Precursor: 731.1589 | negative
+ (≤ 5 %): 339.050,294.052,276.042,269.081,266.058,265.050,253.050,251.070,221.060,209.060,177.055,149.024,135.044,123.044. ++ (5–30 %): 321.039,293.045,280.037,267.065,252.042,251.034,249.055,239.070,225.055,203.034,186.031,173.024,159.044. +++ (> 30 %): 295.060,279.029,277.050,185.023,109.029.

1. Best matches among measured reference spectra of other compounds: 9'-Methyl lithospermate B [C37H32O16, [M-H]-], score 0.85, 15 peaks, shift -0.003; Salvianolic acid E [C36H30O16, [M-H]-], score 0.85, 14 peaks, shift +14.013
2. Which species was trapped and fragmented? [M-H]-
3. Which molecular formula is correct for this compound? C37H32O16
4. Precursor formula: C37H31O16-
5. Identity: 9''-Methyl salvianolate B
6. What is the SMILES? COC(=O)C(Cc1ccc(O)c(O)c1)OC(=O)C1c2c(C=CC(=O)OC(Cc3ccc(O)c(O)c3)C(=O)O)ccc(O)c2OC1c1ccc(O)c(O)c1
7. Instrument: Orbitrap ID-X
8. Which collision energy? 60% (normalized)
